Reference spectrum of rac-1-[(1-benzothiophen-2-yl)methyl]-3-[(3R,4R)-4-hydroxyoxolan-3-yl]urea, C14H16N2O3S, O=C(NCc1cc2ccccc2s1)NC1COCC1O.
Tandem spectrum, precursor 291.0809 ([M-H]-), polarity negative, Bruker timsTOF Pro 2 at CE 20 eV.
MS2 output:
m/z | norm. int.
--- | ---
128.0354 | 1000
133.0119 | 697
188.0176 | 523
291.0800 | 355
162.0383 | 156
102.0561 | 108
231.0596 | 39
248.0742 | 24
CCS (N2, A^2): 182.2
